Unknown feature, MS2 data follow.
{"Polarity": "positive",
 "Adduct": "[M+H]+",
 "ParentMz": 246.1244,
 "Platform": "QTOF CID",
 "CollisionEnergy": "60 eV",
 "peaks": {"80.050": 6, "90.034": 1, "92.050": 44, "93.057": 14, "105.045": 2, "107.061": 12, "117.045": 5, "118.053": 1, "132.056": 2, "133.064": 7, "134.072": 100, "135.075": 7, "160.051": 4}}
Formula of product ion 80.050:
C5H6N+
Elemental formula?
C13H15N3O2
Record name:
N-(1H-1,3-benzodiazol-2-yl)oxane-4-carboxamide
Structure, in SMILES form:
O=C(Nc1nc2ccccc2[nH]1)C1CCOCC1
